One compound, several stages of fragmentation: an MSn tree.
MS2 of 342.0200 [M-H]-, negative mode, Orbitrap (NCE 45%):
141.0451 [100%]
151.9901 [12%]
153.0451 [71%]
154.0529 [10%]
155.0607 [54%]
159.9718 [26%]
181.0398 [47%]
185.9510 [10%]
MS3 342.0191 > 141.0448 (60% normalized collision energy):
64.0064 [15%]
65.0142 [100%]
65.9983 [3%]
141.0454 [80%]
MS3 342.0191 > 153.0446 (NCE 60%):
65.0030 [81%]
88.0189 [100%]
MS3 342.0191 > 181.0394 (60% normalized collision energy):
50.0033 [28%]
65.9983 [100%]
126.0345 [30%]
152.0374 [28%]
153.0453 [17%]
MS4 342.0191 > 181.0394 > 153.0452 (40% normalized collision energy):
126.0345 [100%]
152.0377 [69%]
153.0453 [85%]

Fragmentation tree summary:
C17H10Cl2N3O- -(C8H5Cl2NO)-> C9H5N2-
C17H10Cl2N3O- -(C7H5Cl2NO)-> C10H5N2-
C17H10Cl2N3O- -(C6H5Cl2N)-> C11H5N2O- -(CO)-> C10H5N2-
What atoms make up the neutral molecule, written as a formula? C17H11Cl2N3O. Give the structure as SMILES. c1(Cl)c(Cl)cccc1NC(=O)Cn1cc(C#N)c2ccccc21.
